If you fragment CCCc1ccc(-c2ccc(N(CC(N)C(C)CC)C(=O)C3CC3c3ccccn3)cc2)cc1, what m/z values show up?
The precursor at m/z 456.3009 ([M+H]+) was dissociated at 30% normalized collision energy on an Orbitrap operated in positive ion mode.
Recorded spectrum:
+++ (> 30 %):
145.0759 [C9H9N2+],245.1648 [C15H21N2O+]
++ (5–30 %):
146.0599 [C9H8NO+],224.1435 [C16H18N+],438.2903 [C30H36N3+]
+ (≤ 5 %):
83.0854 [C6H11+],118.0650 [C8H8N+],294.2221 [C21H28N+],439.2740 [C30H35N2O+]
